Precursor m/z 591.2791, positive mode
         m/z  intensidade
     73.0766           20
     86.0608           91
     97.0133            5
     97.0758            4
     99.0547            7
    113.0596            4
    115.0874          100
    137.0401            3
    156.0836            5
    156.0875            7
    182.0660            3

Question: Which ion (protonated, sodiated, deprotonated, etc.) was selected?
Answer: [2M+H]+
Question: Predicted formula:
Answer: C14H21N3O2S
Question: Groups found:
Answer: lactam; urea; thiophene
Question: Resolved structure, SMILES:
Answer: CC(CNC(=O)N1CCNC(=O)CC1)Cc1cccs1
Question: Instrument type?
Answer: Bruker timsTOF Pro 2
Question: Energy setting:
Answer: 60 eV
Question: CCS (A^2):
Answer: 226.9
